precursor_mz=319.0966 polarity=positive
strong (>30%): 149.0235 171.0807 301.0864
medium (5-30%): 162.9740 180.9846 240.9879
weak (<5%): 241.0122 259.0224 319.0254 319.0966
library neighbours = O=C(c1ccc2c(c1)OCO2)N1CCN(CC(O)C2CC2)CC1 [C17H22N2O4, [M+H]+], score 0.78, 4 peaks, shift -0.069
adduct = [M+H]+
neutral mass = 318.0892
formula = C20H14O4
precursor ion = C20H15O4+
fragments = 301.0864 C20H13O3+, 171.0807 C12H11O+, 149.0235 C8H5O3+
class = Benzophenones
groups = carboxylic acid, ketone, phenol, benzene ring
name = Fendizoic acid
smiles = c1ccc(-c2cc(C(=O)c3ccccc3C(=O)O)ccc2O)cc1
instrument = Orbitrap ID-X
collision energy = 15% (normalized)
